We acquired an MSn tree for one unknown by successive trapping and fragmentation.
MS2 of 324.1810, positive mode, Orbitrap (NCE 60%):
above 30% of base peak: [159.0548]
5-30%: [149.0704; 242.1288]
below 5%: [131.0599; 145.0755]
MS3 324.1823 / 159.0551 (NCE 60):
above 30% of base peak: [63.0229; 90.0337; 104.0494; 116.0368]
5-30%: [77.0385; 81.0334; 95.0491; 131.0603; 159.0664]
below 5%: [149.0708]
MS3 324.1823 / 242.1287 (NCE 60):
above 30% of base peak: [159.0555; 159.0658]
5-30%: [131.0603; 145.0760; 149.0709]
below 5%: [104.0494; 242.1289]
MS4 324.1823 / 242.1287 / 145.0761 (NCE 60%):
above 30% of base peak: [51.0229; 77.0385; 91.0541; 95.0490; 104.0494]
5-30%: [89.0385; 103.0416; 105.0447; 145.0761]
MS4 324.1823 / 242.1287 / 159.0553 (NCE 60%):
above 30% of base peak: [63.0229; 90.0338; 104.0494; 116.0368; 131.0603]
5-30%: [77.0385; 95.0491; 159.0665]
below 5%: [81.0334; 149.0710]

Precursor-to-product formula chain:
C18H22N5O+, minus C9H15N3 gives C9H7N2O+
C18H22N5O+, minus C4H6N2 gives C14H16N3O+, minus C5H7NO gives C9H9N2+
C18H22N5O+, minus C4H6N2 gives C14H16N3O+, minus C5H9N gives C9H7N2O+
adduct	[M+H]+
formula	C18H21N5O
smiles	Cc1nccn1CC1CCCN1C(=O)c1ccc2c(c1)ncn2C
